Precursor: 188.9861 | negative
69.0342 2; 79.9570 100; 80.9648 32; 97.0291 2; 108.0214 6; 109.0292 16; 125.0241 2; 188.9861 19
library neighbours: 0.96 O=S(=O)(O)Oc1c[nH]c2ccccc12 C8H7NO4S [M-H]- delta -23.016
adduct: [M-H]-
neutral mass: 189.9936
candidate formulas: C4H8F2O2S2 (0.0 ppm), C9H3ClN2O (-0.1 ppm), C8H3N2O2P (+0.9 ppm), C6H6O5S (-1.1 ppm)
formula: C6H6O5S
class: Benzenesulfonic acids and derivatives
smiles: O=S(=O)(O)c1cc(O)ccc1O
name: 2,5-Dihydroxybenzenesulfonic Acid
instrument: Orbitrap ID-X
collision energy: 45% (normalized)
